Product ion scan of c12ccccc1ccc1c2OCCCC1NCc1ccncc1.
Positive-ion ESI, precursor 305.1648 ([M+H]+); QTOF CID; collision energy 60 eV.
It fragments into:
141.0708 100 C11H9+
178.0783 38 C14H10+
179.0850 31 C14H11+
181.0648 29 C13H9O+
182.0728 23 C13H10O+
115.0549 18 C9H7+
154.0780 17 C12H10+
CCS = 165.0
